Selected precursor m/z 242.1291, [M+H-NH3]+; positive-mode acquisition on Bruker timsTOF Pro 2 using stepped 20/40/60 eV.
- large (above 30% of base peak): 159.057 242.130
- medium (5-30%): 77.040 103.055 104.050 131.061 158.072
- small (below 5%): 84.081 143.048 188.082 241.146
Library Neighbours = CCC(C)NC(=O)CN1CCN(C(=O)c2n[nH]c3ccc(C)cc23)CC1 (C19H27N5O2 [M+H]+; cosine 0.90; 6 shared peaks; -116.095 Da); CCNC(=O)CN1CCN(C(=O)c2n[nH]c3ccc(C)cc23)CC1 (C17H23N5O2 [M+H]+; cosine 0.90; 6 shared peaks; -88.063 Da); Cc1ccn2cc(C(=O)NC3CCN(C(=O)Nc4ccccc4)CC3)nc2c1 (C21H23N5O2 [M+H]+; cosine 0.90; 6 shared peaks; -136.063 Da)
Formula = C14H18N4O
Fragments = 159.057 C9H7N2O+, 158.072 C9H8N3+, 131.061 C8H7N2+, 84.081 C5H10N+, 77.040 C6H5+
Smiles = c1c(C)ccc2[nH]nc(C(=O)NC(CN)C3CC3)c12
